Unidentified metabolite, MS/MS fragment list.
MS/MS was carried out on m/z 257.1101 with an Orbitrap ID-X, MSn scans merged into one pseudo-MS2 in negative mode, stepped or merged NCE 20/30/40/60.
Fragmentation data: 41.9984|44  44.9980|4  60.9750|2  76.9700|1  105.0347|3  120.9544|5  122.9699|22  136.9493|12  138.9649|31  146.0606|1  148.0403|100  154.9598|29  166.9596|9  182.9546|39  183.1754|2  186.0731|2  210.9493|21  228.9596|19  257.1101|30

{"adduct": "[M-H]-", "formula": "C12H16F2N2O2", "smiles": "Cc1ccc(NC(=O)C(C)N)cc1OCC(F)F"}
